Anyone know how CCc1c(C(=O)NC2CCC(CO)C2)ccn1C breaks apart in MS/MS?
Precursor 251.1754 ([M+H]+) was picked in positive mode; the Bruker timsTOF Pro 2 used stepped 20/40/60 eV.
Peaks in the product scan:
| m/z | rel. int. | ion |
|---|---|---|
| 82.0662 | 3 | C5H8N+ |
| 93.0584 | 13 | C6H7N+ |
| 108.0818 | 7 | C7H10N+ |
| 110.0977 | 2 | C7H12N+ |
| 121.0531 | 6 | C7H7NO+ |
| 136.0769 | 100 | C8H10NO+ |
